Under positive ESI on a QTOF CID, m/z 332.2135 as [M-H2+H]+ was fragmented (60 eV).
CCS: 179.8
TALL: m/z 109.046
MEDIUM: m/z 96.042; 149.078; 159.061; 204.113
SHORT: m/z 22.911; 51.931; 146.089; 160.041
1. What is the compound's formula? C19H28FN3O
2. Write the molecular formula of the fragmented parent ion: C19H27FN3O+
3. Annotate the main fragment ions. 159.061 C11H8F+; 149.078 C10H10F+; 109.046 C7H6F+
4. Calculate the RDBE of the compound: 7
5. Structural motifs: amide, primary amine, tertiary amine, benzene ring, piperidine, pyrrolidine, aryl fluoride
6. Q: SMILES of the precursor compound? CC(N)C1CCCN(C(=O)C2CCCN2Cc2ccc(F)cc2)C1
